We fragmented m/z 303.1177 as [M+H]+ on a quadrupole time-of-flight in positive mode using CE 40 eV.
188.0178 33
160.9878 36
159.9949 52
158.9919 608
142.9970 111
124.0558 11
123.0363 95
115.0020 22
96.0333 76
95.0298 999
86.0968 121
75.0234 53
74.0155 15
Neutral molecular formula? C13H19FN2O3S
Which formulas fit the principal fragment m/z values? 158.9919 C6H4FO2S+; 142.9970 C6H4FOS+; 95.0298 C6H4F+; 86.0968 C5H12N+; 75.0234 C6H3+
Molecular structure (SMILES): CNC(=O)C(CC(C)C)NS(=O)(=O)c1ccc(F)cc1
